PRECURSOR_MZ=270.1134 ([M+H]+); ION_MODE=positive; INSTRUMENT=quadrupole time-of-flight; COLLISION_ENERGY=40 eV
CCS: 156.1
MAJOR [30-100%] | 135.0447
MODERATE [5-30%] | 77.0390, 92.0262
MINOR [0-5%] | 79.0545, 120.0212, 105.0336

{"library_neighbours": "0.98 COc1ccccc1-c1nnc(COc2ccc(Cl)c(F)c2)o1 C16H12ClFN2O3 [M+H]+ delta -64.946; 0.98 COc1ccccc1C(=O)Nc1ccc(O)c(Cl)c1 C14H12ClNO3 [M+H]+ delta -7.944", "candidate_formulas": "C7H17FN5O3P (+3.0 ppm), C16H15NO3 (+3.5 ppm), C11H21F2NS2 (-8.3 ppm), C11H15F4NO2 (+8.3 ppm); 21 CHNOPSFCl formulas within 10 ppm", "formula": "C16H15NO3", "precursor_ion": "C16H16NO3+", "smiles": "c1ccc(C(=O)N2CCOc3ccccc32)c(OC)c1"}
